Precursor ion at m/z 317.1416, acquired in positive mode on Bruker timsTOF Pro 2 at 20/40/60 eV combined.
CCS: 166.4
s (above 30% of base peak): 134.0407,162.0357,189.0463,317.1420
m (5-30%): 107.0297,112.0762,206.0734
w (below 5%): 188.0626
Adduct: [M+H]+
Formula: C16H17FN4O2
Smiles: CC1NC(=O)CCC1NC(=O)c1cc(F)ccc1-n1ccnc1
